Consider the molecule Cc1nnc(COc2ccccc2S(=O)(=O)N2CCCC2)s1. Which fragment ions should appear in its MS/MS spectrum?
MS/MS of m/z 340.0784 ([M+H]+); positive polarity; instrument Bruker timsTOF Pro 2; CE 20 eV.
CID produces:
(72.082, 2) (C4H10N+)
(84.082, 3)
(113.017, 24) (C4H5N2S+)
(184.091, 9)
(205.044, 4) (C10H9N2OS+)
(206.050, 3) (C10H10N2OS+)
(269.006, 100) (C10H9N2O3S2+)
(271.002, 3)
(340.079, 35) (C14H18N3O3S2+)
